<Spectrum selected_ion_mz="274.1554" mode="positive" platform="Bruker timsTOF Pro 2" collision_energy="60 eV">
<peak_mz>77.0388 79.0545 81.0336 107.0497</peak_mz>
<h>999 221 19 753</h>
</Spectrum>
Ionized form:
[M+H]+
What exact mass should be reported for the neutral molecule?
273.1477
Fragment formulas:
107.0497 C7H7O+; 79.0545 C6H7+; 77.0388 C6H5+
Q: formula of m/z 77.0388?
C6H5+
Any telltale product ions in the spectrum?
77.0388 = phenyl
Assigned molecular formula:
C15H19N3O2
Sum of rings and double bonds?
8
Functional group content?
phenol; benzene ring
Proposed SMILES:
Oc1cccc(CNc2nnc(C3CCCCC3)o2)c1
